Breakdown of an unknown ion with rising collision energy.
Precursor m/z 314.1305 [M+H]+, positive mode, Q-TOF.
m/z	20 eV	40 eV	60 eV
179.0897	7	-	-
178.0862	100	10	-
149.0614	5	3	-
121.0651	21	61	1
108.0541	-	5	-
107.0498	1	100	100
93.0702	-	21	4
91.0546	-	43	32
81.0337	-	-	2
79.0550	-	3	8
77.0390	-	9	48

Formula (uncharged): C17H16FN3O2. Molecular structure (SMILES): N#Cc1cc(F)ccc1NCc1cccc(OCC(=O)NC)c1. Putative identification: 2-(3-{[(2-cyano-4-fluorophenyl)amino]methyl}phenoxy)-N-methylacetamide.
